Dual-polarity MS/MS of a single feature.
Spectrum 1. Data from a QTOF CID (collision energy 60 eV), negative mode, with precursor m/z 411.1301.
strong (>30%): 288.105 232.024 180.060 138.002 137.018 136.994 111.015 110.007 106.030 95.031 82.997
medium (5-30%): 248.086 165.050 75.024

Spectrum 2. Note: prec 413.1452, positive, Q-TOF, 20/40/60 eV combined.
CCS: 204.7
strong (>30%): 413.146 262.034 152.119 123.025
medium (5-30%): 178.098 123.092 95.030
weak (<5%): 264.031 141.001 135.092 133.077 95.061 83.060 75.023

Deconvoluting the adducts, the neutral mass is 412.1374 from 411.1301 as [M-H]-, 412.1379 from 413.1452 as [M+H]+.
1. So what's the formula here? C21H21FN4O2S
2. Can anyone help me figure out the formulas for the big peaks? from the [M+H]+ precursor, 262.034 C13H9FNO2S+; 135.092 C8H11N2+; 123.092 C7H11N2+; 123.025 C7H4FO+; 95.030 C6H4F+
3. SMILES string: Cc1cc(NC(=O)c2cccc(F)c2)sc1C(=O)N1CCC(c2nccn2C)C1
